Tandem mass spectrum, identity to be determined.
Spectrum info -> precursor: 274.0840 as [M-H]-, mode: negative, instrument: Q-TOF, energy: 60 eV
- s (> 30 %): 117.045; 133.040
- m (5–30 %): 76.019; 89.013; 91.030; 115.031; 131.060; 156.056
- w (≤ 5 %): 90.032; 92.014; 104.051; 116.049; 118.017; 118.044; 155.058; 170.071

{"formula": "C13H13N3O4", "smiles": "Cc1nc(C(=O)N2CCOCC2C(=O)O)ccc1C#N"}
